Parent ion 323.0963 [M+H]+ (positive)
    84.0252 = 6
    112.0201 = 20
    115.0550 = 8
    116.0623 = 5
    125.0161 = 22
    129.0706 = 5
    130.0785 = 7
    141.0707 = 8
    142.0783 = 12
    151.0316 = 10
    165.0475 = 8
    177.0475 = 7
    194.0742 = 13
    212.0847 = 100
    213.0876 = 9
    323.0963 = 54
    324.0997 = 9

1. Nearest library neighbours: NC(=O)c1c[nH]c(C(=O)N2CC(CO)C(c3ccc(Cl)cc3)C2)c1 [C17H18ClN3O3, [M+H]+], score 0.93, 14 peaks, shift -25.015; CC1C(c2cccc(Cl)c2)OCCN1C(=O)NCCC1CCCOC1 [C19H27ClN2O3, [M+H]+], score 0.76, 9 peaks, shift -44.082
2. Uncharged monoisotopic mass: 322.0884
3. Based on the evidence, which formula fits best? C16H16ClFN2O2
4. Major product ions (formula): 116.0623 C9H8+; 112.0201 C5H3FNO+; 84.0252 C4H3FN+
5. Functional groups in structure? amide, alcohol, benzene ring, pyrrolidine, aryl fluoride, aryl chloride
6. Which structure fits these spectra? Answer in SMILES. O=C(c1cc(F)c[nH]1)N1CC(CO)C(c2ccc(Cl)cc2)C1
7. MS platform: Bruker timsTOF Pro 2
8. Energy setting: stepped 20/40/60 eV
9. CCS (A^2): 177.5
